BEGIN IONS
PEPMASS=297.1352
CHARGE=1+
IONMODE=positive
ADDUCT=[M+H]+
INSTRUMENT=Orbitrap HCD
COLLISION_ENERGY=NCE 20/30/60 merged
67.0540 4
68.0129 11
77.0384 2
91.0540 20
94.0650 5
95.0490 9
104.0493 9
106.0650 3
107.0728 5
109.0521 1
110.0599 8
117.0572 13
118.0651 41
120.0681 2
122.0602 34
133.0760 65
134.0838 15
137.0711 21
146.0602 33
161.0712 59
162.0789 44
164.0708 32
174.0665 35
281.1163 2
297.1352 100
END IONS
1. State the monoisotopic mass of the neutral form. 296.1273
2. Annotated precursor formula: C16H17N4O2+
3. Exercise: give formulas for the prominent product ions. 174.0665 C9H8N3O+, 162.0789 C9H10N2O+, 161.0712 C9H9N2O+, 133.0760 C8H9N2+, 118.0651 C8H8N+
4. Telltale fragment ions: 91.0540 = benzyl/tropylium
5. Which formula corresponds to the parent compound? C16H16N4O2
6. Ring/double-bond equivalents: 11
7. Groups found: lactam, phenol, aniline nitrogen, benzene ring
8. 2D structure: O=C1CCc2cc(N=Nc3cc(C)c(O)cc3N)ccc2N1
